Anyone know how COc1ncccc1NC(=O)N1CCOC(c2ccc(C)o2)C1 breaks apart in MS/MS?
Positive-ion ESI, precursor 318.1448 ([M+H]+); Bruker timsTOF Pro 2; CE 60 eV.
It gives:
(78.035, 3) [C5H4N+]; (80.038, 4) [C4H4N2+]
(91.030, 16) [C5H3N2+]; (92.038, 24) [C5H4N2+]
(95.061, 6) [C5H7N2+]; (108.035, 7) [C5H4N2O+]
(119.025, 11) [C6H3N2O+]; (123.058, 10) [C6H7N2O+]
(136.027, 100) [C6H4N2O2+]; (151.051, 23) [C7H7N2O2+]
Collision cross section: 178.1
